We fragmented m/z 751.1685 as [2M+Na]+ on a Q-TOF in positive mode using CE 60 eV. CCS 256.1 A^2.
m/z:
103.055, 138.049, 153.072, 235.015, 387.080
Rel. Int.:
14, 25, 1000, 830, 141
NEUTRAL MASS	364.0893
PRECURSOR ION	C34H34F2N4NaO8S2+
FORMULA	C17H17FN2O4S
GROUPS	methoxy; sulfonamide; benzene ring; aryl fluoride
SMILES	n1oc2ccccc2c1CS(=O)(=O)NC(C)c1ccc(OC)c(F)c1
